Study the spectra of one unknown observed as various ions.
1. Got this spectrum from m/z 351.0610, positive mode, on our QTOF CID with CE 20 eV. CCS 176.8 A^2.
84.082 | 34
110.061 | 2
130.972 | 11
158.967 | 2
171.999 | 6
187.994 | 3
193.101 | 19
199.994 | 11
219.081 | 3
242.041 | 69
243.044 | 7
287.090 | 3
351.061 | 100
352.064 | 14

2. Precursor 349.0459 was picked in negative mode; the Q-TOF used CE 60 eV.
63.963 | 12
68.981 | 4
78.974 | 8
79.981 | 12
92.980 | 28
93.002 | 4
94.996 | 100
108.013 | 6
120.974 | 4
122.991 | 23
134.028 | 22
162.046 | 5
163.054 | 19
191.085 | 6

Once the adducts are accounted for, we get 350.0537 from 351.0610 as [M+H]+; 350.0532 from 349.0459 as [M-H]-.
formula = C13H19ClN2O3S2
fragments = from the [M-H]- precursor, 163.054 C5H11N2O2S-; 134.028 C4H8NO2S-; 122.991 C6H3OS-; 94.996 C5H3S-; 92.980 C5HS-
smiles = CCS(=O)(=O)NC1CCN(C(=O)Cc2ccc(Cl)s2)CC1
name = N-{1-[2-(5-chlorothiophen-2-yl)acetyl]piperidin-4-yl}ethane-1-sulfonamide
